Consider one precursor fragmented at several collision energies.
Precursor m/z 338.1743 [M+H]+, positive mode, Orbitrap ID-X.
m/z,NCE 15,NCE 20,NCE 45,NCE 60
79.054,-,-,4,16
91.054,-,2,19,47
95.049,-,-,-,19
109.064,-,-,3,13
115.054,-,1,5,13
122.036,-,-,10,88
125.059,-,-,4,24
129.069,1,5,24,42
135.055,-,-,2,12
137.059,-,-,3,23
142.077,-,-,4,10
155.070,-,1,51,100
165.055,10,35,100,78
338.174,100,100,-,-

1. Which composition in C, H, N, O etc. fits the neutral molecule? C21H23NO3
2. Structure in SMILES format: COc1cc(OC)cc(C(=O)N2CC3(CC(c4ccccc4)C3)C2)c1
